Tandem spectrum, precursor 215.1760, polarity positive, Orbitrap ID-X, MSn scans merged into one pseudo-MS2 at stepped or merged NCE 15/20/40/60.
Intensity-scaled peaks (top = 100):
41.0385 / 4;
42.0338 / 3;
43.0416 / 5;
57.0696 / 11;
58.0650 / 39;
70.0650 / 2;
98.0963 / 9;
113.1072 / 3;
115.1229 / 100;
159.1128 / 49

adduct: [M+H]+
neutral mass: 214.1681
precursor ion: C11H23N2O2+
neutral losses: C4H8 (butene) to 159.1128; C5H8O2 (a Boc group, as isobutene + CO2) to 115.1229
diagnostic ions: 57.0696 = butyl cation
formula: C11H22N2O2
groups: secondary amine; carbamate; piperazine
smiles: CC1CN(C(=O)OC(C)(C)C)C(C)CN1
